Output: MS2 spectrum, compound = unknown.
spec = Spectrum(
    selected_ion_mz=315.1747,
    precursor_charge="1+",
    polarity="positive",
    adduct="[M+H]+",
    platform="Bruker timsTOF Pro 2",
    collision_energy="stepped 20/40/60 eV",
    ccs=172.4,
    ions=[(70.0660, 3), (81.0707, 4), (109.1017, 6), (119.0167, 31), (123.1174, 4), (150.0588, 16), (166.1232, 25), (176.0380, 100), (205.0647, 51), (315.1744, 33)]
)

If [M+H]+ is correct, the neutral compound is 315.1747 - 1.0073 = 314.1674 Da.
Searched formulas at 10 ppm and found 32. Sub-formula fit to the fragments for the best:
C15H26N2O3S +3.2 ppm, 97%
C13H28F2N2S2 +3.9 ppm, 63%
C16H19FN6 +6.0 ppm, 38%
C8H23FN8O2S +8.1 ppm, 32%
The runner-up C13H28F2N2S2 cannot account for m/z 166.1232, which C15H26N2O3S explains as C10H16NO+.
Highest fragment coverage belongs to C15H26N2O3S, which deviates by +3.2 ppm and has RDBE 4.
Sub-formulas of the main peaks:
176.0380 C6H10NO3S+, loss of C9H17N
166.1232 C10H16NO+, loss of C5H11NO2S
150.0588 C5H12NO2S+, loss of C10H15NO
123.1174 C9H15+, loss of C6H12N2O3S
119.0167 C4H7O2S+, loss of C11H20N2O
109.1017 C8H13+, loss of C7H14N2O3S
81.0707 C6H9+, loss of C9H18N2O3S
Note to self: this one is CN(C(=O)NCC(C)(C)C1=CCCC1)C1CCS(=O)(=O)C1, C15H26N2O3S.
